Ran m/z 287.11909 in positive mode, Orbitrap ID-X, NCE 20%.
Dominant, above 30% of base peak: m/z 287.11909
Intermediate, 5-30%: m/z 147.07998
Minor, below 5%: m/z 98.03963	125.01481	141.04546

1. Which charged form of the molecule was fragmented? [M+H]+
2. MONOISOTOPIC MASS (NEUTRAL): 286.1118
3. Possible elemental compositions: C16H15FN2O2 (+0.2 ppm), C8H17ClF2N6O (-0.8 ppm), C13H19ClF4 (+2.4 ppm); 16 CHNOPSFCl formulas within 5 ppm
4. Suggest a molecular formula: C16H15FN2O2
5. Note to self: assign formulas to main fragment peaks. 147.07998 C10H11O+, 98.03963 C5H5FN+
6. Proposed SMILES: O=C(NC1CCc2ccccc2OC1)c1ccncc1F
